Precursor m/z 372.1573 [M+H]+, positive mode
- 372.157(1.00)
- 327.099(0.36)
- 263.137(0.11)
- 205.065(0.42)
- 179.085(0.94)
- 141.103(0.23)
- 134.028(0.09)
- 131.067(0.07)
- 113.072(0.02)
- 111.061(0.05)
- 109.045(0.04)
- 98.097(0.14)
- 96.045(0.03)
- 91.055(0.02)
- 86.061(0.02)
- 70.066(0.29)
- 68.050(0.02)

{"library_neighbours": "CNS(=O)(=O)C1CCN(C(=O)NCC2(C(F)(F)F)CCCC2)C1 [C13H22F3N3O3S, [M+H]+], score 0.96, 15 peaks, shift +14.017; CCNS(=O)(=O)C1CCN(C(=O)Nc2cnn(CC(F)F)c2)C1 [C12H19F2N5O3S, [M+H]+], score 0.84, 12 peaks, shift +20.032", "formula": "C14H24F3N3O3S", "fragments": "327.099 C12H18F3N2O3S+; 205.065 C7H13N2O3S+; 141.103 C7H13N2O+; 98.097 C6H12N+; 70.066 C4H8N+", "groups": "sulfonamide, urea, pyrrolidine, trifluoromethyl", "smiles": "CCNS(=O)(=O)C1CCN(C(=O)NCC2(C(F)(F)F)CCCC2)C1", "instrument": "Bruker timsTOF Pro 2", "collision_energy": "20/40/60 eV combined", "ccs": "178.7"}
